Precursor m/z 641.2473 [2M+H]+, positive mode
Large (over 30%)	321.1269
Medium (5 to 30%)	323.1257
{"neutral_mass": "320.1195", "formula": "C16H20N2O3S", "fragments": "321.1269 C16H21N2O3S+", "instrument": "Bruker timsTOF Pro 2", "collision_energy": "20 eV", "ccs": "232.3"}
